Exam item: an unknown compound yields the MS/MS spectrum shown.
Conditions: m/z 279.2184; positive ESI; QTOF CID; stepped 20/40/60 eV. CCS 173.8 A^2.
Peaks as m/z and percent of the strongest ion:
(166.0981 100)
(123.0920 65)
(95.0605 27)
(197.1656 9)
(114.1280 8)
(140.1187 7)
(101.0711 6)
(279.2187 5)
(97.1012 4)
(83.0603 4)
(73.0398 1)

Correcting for [M+H]+, the parent compound comes out at 279.2184 - 1.0073 = 278.2111 Da.
Of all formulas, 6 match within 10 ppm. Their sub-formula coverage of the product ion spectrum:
C15H26N4O +1.7 ppm, 100%
C12H27FN4O2 -2.4 ppm, 8%
C13H31N2O2P -4.3 ppm, 8%
C14H31ClN2O -4.9 ppm, 4%
C8H23FN10 +7.2 ppm, 10%
Fragment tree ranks C15H26N4O first (+1.7 ppm, RDBE 5).
Explained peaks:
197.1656 C11H21N2O+, loss of C4H6N2
166.0981 C8H12N3O+, loss of C7H15N
140.1187 C7H14N3+, loss of C8H13NO
123.0920 C7H11N2+, loss of C8H16N2O
114.1280 C7H16N+, loss of C8H11N3O
101.0711 C4H9N2O+, loss of C11H18N2
95.0605 C5H7N2+, loss of C10H20N2O
Suggested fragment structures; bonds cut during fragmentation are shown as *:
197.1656 *CCCNC(=O)NCC1(CC)CCC1
166.0981 *C(=O)NCCCn1cc(C)cn1
140.1187 *NCCCn1cc(C)cn1
123.0920 *CCCn1cc(C)cn1
Matched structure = 3-[(1-ethylcyclobutyl)methyl]-1-[3-(4-methyl-1H-pyrazol-1-yl)propyl]urea, C15H26N4O, CCC1(CNC(=O)NCCCn2cc(C)cn2)CCC1
